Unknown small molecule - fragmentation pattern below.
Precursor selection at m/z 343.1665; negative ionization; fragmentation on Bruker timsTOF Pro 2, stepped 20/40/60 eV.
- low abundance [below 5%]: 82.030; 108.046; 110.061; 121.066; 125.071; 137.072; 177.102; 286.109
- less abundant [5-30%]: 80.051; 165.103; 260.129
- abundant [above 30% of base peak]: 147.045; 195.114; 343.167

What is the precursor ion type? [M-H]-
What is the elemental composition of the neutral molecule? C19H24N2O4
Annotation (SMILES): C1C2OCCC2N(C(=O)Cc2ccc(C)c(O)c2)C1C(=O)NC1CC1
